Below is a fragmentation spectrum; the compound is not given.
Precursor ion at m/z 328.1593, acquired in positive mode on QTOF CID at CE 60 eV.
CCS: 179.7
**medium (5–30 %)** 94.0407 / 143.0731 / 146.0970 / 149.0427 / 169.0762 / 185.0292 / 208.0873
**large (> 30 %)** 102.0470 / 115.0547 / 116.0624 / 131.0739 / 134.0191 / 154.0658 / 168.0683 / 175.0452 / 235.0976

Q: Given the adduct [M+H]+, what is the neutral mass? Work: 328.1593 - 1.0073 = 327.1520 Da.
A 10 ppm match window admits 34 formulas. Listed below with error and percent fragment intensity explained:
C17H21N5S +0.8 ppm, 100%
C16H25NO4S +4.9 ppm, 84%
C17H18FN5O +7.6 ppm, 80%
C10H26N5O3PS +8.0 ppm, 77%
C9H22FN7O3S +9.6 ppm, 80%
Of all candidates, C17H21N5S explains the product ions best (+0.8 ppm, RDBE 10).
Assigned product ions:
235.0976 C14H11N4+, loss of C3H11NS
175.0452 C10H9NS+, loss of C7H13N4
143.0731 C10H9N+, loss of C7H13N4S
134.0191 C8H6S+, loss of C9H16N5
131.0739 C9H9N+, loss of C8H13N4S
116.0624 C9H8+, loss of C8H14N5S
115.0547 C9H7+, loss of C8H15N5S
Annotation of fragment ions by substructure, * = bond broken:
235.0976 *c1ccc(C(*)CNc2ccnc3ccnn23)cc1
134.0191 *C(*)c1ccc(SC)cc1
131.0739 *c1ccc(C(*)N(C)C)cc1
Spectrum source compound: CSc1ccc(C(CNc2ccnc3ccnn23)N(C)C)cc1, C17H21N5S.
